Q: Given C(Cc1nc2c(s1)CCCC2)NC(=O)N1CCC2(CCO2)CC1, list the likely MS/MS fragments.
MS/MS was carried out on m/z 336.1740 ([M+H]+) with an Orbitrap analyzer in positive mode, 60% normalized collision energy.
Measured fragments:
strong (>30%): 166.0684 [C9H12NS+] 209.0743 [C10H13N2OS+]
medium (5-30%): 42.0339 [C2H4N+] 79.0541 [C6H7+] 113.0419 138.0371 [C7H8NS+] 153.0606 [C8H11NS+]
weak (<5%): 56.0495 [C3H6N+] 81.0698 [C6H9+] 98.0964 [C6H12N+] 110.0963 [C7H12N+] 128.1070 [C7H14NO+] 130.0285
